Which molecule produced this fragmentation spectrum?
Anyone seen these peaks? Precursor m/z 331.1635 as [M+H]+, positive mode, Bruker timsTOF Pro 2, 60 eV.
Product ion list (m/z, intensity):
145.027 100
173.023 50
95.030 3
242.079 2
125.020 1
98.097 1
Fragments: 145.027 C7H4F3+
Formula: C16H21F3N2O2
Rdbe: 6
Groups: amide, alcohol, tertiary amine, benzene ring, piperazine, trifluoromethyl
Smiles: CC(C)(O)CN1CCN(C(=O)c2ccc(C(F)(F)F)cc2)CC1
